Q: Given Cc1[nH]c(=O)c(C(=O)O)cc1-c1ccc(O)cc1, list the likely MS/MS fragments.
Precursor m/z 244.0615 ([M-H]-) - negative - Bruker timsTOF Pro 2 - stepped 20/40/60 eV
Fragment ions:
WEAK	184.041, 157.054, 117.035, 158.061, 197.048, 185.048, 131.050, 156.046
MEDIUM	244.061, 199.064, 198.056
STRONG	200.072
